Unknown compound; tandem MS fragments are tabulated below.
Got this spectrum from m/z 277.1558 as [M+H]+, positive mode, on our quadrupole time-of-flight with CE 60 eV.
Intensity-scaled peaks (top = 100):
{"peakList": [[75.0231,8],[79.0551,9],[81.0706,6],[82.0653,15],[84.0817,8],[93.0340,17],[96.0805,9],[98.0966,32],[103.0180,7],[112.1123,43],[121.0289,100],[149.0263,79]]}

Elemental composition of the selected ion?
C15H21N2O3+
Fragment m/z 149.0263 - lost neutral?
C4H18NO3
Elemental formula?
C15H20N2O3
SMILES:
CC1CCC(CNC(=O)c2ccc(C(=O)O)cc2)N1C
